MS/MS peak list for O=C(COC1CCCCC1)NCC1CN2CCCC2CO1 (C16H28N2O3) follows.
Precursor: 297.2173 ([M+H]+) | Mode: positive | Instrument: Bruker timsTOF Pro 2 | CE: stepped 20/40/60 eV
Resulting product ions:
strong (>30%): 297.218 [C16H29N2O3+] 215.140 [C10H19N2O3+] 140.108 [C8H14NO+]
medium (5-30%): 112.112 [C7H14N+] 84.081 [C5H10N+]
weak (<5%): 126.092 [C7H12NO+] 114.092 [C6H12NO+] 96.081 [C6H10N+] 83.086 [C6H11+]
